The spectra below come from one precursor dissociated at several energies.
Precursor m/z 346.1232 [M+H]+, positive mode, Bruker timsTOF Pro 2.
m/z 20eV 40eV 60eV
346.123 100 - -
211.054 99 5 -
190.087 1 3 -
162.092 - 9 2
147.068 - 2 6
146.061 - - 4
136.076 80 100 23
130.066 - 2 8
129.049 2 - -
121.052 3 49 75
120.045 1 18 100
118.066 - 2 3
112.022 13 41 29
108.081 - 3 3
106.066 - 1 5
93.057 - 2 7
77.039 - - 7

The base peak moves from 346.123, C17H20N3O3S+, at the lowest energy to 120.045, C7H6NO+, at the highest.
1. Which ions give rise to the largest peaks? 136.076 C8H10NO+; 121.052 C7H7NO+; 120.045 C7H6NO+; 112.022 C5H6NS+
2. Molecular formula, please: C17H19N3O3S
3. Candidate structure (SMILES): COc1ccccc1N1CC(C(=O)NCc2nc(C)cs2)CC1=O
4. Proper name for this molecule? 1-(2-methoxyphenyl)-N-[(4-methyl-1,3-thiazol-2-yl)methyl]-5-oxopyrrolidine-3-carboxamide
